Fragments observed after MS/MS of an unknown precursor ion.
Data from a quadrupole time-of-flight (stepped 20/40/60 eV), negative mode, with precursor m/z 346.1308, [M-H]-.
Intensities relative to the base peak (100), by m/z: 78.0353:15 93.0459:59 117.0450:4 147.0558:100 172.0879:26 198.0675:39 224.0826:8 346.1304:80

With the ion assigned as [M-H]-, the free molecule has mass 346.1308 + 1.0073 = 347.1381.
Within 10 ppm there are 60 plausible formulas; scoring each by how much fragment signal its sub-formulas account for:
C19H17N5O2 -0.4 ppm, 100%
C16H21ClF3N3 +1.3 ppm, 100%
C14H18ClN9 +2.0 ppm, 100%
Equal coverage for C19H17N5O2 and C14H18ClN9 in the MS/MS; the formula we report is C19H17N5O2 (-0.4 ppm, RDBE 14).
Assign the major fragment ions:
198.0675 C11H8N3O-, loss of C8H8N2O
172.0879 C10H10N3-, loss of C9H6N2O2
147.0558 C8H7N2O-, loss of C11H9N3O
93.0459 C5H5N2-, loss of C14H11N3O2
78.0353 C5H4N-, loss of C14H12N4O2
For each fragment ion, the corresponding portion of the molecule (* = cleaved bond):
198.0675 *C(=O)c1cnn(-c2ccccn2)c1CC
172.0879 *c1cnn(-c2ccccn2)c1CC
147.0558 *Nc1ccc2nc(C)oc2c1
93.0459 *c1cnn(*)c1CC
On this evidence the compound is 5-ethyl-N-(2-methyl-1,3-benzoxazol-6-yl)-1-(pyridin-2-yl)-1H-pyrazole-4-carboxamide (C19H17N5O2), SMILES CCc1c(C(=O)Nc2ccc3nc(C)oc3c2)cnn1-c1ccccn1.
